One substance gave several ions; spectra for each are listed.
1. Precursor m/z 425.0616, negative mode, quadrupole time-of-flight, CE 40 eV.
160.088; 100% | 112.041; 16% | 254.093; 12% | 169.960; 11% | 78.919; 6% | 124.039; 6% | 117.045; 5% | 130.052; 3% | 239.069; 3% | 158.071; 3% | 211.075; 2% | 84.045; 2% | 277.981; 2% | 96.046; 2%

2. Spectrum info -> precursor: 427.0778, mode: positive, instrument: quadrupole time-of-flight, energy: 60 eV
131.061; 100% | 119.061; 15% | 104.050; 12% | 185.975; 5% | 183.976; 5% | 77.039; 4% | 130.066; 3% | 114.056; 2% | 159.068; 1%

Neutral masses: 426.0689 from 425.0616 as [M-H]-, 426.0705 from 427.0778 as [M+H]+.
formula: C20H19BrN4O2
fragments: from the [M-H]- precursor, 254.093 C14H12N3O2-; 169.960 C6H5BrN-; 160.088 C9H10N3-; 112.041 C5H6NO2-; 78.919 Br-
smiles: C1(C(=O)N(C)Cc2nc3ccccc3[nH]2)CC(=O)N(c2cccc(Br)c2)C1
name: N-[(1H-1,3-benzodiazol-2-yl)methyl]-1-(3-bromophenyl)-N-methyl-5-oxopyrrolidine-3-carboxamide
